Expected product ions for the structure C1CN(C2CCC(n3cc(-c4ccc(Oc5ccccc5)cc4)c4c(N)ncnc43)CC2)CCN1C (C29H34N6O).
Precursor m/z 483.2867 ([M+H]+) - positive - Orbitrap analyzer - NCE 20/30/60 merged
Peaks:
medium (5-30%)	81.0698 [C6H9+],124.1121 [C8H14N+],196.1121,483.2860 [C29H35N6O+]
large (above 30% of base peak)	101.1073 [C5H13N2+],181.1700 [C11H21N2+],303.1243 [C18H15N4O+],383.1868 [C24H23N4O+]
